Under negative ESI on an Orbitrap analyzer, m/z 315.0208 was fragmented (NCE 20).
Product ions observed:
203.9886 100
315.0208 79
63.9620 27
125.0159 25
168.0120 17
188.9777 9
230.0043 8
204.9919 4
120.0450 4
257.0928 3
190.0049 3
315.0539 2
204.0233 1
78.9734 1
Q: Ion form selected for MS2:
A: [M-H]-
Q: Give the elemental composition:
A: C12H13ClN2O4S
Q: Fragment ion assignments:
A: 230.0043 C9H9ClNO2S-, 203.9886 C7H7ClNO2S-, 188.9777 C7H6ClO2S-, 168.0120 C7H6NO2S-, 125.0159 C7H6Cl-, 63.9620 O2S-
Q: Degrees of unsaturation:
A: 7
Q: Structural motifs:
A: imide; sulfonamide; benzene ring; aryl chloride
Q: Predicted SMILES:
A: CN1C(=O)CC(NS(=O)(=O)Cc2ccccc2Cl)C1=O
